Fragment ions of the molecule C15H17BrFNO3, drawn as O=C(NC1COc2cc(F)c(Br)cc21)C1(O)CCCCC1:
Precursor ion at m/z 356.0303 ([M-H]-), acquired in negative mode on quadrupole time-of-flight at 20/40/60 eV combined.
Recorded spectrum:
356.030 999 C15H16BrFNO3-
229.962 405 C8H6BrFNO-
78.920 197 Br-
214.952 155 C8H5BrFO-
202.951 147 C7H5BrFO-
188.936 122 C6H3BrFO-
201.944 28 C7H4BrFO-
230.946 21
